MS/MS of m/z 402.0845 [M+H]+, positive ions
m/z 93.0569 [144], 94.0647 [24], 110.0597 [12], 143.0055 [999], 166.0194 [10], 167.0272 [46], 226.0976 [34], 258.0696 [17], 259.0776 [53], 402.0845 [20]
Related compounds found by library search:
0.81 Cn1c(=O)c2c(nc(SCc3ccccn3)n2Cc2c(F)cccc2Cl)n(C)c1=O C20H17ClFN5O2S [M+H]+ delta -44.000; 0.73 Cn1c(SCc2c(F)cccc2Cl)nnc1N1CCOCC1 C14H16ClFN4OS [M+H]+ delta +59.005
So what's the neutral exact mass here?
401.0765
Which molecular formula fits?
C20H17ClFN3OS
Fragmentation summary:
259.0776 C13H13N3OS+; 143.0055 C7H5ClF+; 93.0569 C6H7N+
2D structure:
O=c1nc(SCc2c(F)cccc2Cl)c2c(n1Cc1ccccn1)CCC2
Instrument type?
Orbitrap ID-X
Energy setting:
NCE 45
